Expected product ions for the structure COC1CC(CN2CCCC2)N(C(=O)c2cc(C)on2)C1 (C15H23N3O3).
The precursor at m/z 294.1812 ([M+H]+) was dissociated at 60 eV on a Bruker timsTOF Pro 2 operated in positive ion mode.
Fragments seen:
120.081:5[C8H10N+] 110.024:100[C5H4NO2+] 108.081:4[C7H10N+] 108.045:11[C6H6NO+] 84.081:7[C5H10N+] 84.045:4[C4H6NO+] 82.065:5[C5H8N+] 80.050:14[C5H6N+]
CCS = 169.5
